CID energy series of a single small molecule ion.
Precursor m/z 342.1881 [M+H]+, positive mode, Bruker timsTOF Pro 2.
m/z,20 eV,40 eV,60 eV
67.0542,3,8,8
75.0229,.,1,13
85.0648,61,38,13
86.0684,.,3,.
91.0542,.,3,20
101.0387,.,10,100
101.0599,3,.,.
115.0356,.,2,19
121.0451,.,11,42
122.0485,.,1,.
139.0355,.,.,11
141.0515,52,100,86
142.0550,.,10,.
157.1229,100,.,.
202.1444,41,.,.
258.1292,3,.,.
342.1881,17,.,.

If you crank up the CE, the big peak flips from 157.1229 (C9H17O2+) to 101.0387 (C8H5+).
- Product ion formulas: 202.1444 C10H20NO3+; 157.1229 C9H17O2+; 141.0515 C8H7F2+; 139.0355 C8H5F2+; 121.0451 C8H6F+; 115.0356 C6H5F2+; 101.0387 C8H5+; 91.0542 C7H7+
- Empirical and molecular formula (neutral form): C18H25F2NO3
- Name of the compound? N-[1-(3,4-difluorophenyl)ethyl]-3-methyl-2-[(oxolan-2-yl)methoxy]butanamide
- Best-matching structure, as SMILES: CC(NC(=O)C(OCC1CCCO1)C(C)C)c1ccc(F)c(F)c1
